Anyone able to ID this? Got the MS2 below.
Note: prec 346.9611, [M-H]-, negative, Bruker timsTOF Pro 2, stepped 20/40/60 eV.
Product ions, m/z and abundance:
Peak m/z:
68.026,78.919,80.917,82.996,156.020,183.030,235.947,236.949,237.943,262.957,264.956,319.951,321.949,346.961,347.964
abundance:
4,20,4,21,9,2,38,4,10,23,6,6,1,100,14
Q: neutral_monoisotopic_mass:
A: 347.9680
Q: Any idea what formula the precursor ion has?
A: C13H8BrN4OS-
Q: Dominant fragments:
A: 262.957 C9H4BrN4O-, 82.996 C4H3S-, 78.919 Br-, 68.026 C2H2N3-
Q: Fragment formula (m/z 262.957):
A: C9H4BrN4O-
Q: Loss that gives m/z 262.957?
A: C4H4S
Q: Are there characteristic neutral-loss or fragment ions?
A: 78.919 = bromide
Q: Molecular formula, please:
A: C13H9BrN4OS
Q: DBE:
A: 11
Q: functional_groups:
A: amide, benzene ring, thiophene, aryl bromide
Q: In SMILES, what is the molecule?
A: O=C(Nc1cc(Br)ccc1-n1cncn1)c1cccs1
